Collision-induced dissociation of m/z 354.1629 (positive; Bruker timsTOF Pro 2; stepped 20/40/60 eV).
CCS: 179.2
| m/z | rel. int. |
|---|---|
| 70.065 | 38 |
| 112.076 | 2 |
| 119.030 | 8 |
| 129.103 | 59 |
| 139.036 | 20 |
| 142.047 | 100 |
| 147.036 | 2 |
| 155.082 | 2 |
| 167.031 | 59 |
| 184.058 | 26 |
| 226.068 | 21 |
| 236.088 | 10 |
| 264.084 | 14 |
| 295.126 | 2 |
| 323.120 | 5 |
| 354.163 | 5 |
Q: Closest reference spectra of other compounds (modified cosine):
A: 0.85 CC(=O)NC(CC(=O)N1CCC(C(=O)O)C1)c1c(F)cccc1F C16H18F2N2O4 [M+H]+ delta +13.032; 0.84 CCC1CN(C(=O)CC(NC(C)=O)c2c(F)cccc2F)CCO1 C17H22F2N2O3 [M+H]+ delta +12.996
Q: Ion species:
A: [M+H]+
Q: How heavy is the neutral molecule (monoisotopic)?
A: 353.1551
Q: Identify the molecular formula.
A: C17H21F2N3O3
Q: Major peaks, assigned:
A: 167.031 C9H5F2O+, 142.047 C7H6F2N+, 129.103 C6H13N2O+
Q: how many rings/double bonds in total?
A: 8
Q: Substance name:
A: 1-[3-(2,6-difluorophenyl)-3-acetamidopropanoyl]-N-methylpyrrolidine-2-carboxamide
Q: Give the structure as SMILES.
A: CNC(=O)C1CCCN1C(=O)CC(NC(C)=O)c1c(F)cccc1F
